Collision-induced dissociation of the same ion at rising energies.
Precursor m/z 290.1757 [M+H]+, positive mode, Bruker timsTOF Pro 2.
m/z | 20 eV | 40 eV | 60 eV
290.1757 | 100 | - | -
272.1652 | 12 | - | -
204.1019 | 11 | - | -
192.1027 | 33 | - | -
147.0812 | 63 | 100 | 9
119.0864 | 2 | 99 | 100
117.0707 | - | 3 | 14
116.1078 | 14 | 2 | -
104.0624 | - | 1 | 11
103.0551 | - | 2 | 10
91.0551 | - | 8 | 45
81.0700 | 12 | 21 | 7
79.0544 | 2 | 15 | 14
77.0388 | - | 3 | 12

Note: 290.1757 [C17H24NO3+] is the top peak at low CE, replaced by 119.0864 [C9H11+] once the energy is high.
fragments: 272.1652 C17H22NO2+, 204.1019 C12H14NO2+, 192.1027 C11H14NO2+, 147.0812 C10H11O+, 119.0864 C9H11+, 117.0707 C9H9+, 116.1078 C6H14NO+, 104.0624 C8H8+
formula: C17H23NO3
smiles: Cc1cc2c(cc1C)OC(C(=O)NCCC1CCCO1)C2
